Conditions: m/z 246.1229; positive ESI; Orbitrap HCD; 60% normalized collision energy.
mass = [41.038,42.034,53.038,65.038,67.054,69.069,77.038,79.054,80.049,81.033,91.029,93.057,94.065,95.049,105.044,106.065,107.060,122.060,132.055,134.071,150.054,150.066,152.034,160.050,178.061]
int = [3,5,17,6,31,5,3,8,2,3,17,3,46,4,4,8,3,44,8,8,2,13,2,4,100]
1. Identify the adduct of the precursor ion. [M+H]+
2. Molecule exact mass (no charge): 245.1164
3. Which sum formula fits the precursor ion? C13H16N3O2+
4. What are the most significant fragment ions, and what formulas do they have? 178.061 C8H8N3O2+, 150.066 C7H8N3O+, 132.055 C7H6N3+, 67.054 C5H7+, 53.038 C4H5+
5. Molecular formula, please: C13H15N3O2
6. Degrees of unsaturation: 8
7. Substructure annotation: carboxylic acid, pyridine, pyrazole
8. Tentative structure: Cc1cc(C(=O)O)c2cnn(C3CCCC3)c2n1
9. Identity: 1-cyclopentyl-6-methyl-1H-pyrazolo[3,4-b]pyridine-4-carboxylic acid
